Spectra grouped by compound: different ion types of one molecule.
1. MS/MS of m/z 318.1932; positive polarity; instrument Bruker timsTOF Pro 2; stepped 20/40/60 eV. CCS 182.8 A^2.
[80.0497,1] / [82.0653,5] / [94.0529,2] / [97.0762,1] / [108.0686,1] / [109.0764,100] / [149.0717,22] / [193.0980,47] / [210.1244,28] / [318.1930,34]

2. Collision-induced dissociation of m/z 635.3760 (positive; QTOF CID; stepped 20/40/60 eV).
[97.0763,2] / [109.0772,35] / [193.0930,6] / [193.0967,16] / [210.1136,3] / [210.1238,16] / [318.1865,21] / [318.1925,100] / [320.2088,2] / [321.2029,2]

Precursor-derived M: 317.1859 from 318.1932 as [M+H]+; 317.1844 from 635.3760 as [2M+H]+.
Formula	C16H23N5O2
Fragments	from the [2M+H]+ precursor, 318.1925 C16H24N5O2+, 210.1238 C10H16N3O2+, 193.0967 C10H13N2O2+, 109.0772 C6H9N2+
Smiles	CCc1nc(CNC(=O)c2nn(C)c3c2CC(C)OC3C)c[nH]1
